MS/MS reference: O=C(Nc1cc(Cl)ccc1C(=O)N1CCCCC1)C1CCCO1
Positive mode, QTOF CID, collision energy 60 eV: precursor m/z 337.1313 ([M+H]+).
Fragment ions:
71.0497;566 C4H7O+
78.0339;30 C5H4N+
86.0971;999 C5H12N+
90.0352;58 C6H4N+
99.0000;38
123.9978;43
126.0106;164 C6H5ClN+
138.0093;41 C7H5ClN+
143.0730;33 C10H9N+
150.0106;55 C8H5ClN+
154.0066;311 C7H5ClNO+
162.0120;31 C9H5ClN+
166.0054;115 C8H5ClNO+
178.0089;33
179.9849;86 C8H3ClNO2+
182.0015;50 C8H5ClNO2+
206.0342;53
206.0412;28
CCS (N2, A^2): 178.1
